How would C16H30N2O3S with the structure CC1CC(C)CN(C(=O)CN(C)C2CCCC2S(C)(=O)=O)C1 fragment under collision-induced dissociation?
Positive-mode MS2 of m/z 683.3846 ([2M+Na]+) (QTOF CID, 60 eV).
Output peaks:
mz = [353.1872, 273.1942, 251.2126, 110.0955]
intensity = [100.0, 11.2, 9.7, 2.2]
annotation = ["C16H30N2NaO3S+", "C15H26N2NaO+", "C15H27N2O+", "C7H12N+"]
